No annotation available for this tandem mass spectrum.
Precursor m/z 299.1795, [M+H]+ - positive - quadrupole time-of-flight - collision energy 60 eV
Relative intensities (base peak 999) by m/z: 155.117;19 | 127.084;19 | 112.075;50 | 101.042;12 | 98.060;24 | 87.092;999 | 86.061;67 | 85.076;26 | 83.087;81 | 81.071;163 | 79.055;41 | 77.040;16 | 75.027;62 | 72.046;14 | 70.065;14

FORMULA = C15H26N2O2S
GROUPS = amide, thioether, piperazine
SMILES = CC(=O)N1CCN(C(=O)C(C)SCC2CCCC2)CC1
